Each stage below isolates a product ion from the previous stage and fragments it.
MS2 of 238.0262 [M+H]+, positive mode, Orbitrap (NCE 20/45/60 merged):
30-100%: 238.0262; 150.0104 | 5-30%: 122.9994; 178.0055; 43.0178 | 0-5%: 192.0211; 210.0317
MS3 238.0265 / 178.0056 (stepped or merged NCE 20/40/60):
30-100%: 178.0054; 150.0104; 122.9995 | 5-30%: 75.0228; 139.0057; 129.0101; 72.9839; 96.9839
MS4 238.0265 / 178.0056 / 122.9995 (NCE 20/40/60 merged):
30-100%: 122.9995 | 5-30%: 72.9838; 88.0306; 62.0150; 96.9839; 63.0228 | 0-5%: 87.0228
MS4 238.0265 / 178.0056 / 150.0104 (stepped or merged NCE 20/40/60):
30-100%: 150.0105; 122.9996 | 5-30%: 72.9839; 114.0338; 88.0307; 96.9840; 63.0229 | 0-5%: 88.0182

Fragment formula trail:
C11H9ClNO3+, minus C2H4O2 gives C9H5ClNO+, minus C2HNO gives C7H4Cl+
C11H9ClNO3+, minus C2H4O2 gives C9H5ClNO+, minus CO gives C8H5ClN+
Which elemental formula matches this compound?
C11H8ClNO3
Best-matching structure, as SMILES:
Cc1oc(-c2ccc(Cl)cc2)nc1C(=O)O
